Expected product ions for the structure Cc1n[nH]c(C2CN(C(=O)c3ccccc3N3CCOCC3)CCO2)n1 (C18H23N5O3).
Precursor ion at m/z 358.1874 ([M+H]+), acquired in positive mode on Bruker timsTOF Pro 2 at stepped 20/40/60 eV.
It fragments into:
picco 77.039: 51 <C6H5+>
picco 91.055: 95
picco 105.034: 137 <C7H5O+>
picco 115.054: 66 <C9H7+>
picco 117.058: 125 <C8H7N+>
picco 117.071: 55 <C9H9+>
picco 118.065: 78 <C8H8N+>
picco 132.045: 46 <C8H6NO+>
picco 132.081: 164 <C9H10N+>
picco 143.073: 60 <C10H9N+>
picco 144.081: 425 <C10H10N+>
picco 146.061: 137 <C9H8NO+>
picco 160.076: 221 <C10H10NO+>
picco 172.077: 68 <C11H10NO+>
picco 190.087: 999 <C11H12NO2+>
picco 358.188: 449 <C18H24N5O3+>
CCS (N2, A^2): 176.8
